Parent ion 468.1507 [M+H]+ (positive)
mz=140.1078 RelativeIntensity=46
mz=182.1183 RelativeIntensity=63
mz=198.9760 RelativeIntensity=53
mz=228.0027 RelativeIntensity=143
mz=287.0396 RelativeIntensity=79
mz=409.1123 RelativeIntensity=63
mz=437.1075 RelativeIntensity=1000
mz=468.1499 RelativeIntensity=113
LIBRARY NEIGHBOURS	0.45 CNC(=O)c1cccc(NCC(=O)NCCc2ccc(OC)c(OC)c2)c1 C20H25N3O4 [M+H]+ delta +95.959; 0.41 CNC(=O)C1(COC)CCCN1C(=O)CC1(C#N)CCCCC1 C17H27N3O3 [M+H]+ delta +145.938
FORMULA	C21H30BrN3O4
FRAGMENTS	437.1075 C20H26BrN2O4+, 409.1123 C19H26BrN2O3+, 287.0396 C11H16BrN2O2+, 228.0027 C9H11BrNO+, 198.9760 C8H8BrO+, 182.1183 C10H16NO2+, 140.1078 C8H14NO+
NEUTRAL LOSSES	CH5N (methylamine) to 437.1075
RDBE	8
GROUPS	amide; methoxy; benzene ring; piperidine; aryl bromide
NAME	3-(1-acetylpiperidin-4-yl)-N-[(2-bromo-5-methoxyphenyl)methyl]-N-[(methylcarbamoyl)methyl]propanamide
SMILES	CNC(=O)CN(Cc1cc(OC)ccc1Br)C(=O)CCC1CCN(C(C)=O)CC1
INSTRUMENT	Bruker timsTOF Pro 2
COLLISION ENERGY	20 eV
CCS	193.5
